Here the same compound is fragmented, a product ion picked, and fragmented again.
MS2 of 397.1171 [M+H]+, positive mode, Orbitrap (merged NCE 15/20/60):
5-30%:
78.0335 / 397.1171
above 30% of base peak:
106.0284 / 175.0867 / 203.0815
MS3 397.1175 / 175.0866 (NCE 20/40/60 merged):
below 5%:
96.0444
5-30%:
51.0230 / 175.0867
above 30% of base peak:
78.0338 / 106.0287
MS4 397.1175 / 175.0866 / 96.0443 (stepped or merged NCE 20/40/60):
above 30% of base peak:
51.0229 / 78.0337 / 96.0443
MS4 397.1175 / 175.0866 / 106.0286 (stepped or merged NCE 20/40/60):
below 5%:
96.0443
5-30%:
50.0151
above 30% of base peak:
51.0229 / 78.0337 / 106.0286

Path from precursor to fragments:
C19H18ClN6O2+, minus C9H7ClN4O gives C10H11N2O+, minus C5H5N gives C5H6NO+
C19H18ClN6O2+, minus C9H7ClN4O gives C10H11N2O+, minus C4H7N gives C6H4NO+
FORMULA: C19H17ClN6O2
SMILES: O=C(Nc1ccn(-c2ncccc2Cl)n1)C1CCCN1C(=O)c1ccncc1
NAME: N-[1-(3-chloropyridin-2-yl)-1H-pyrazol-3-yl]-1-(pyridine-4-carbonyl)pyrrolidine-2-carboxamide
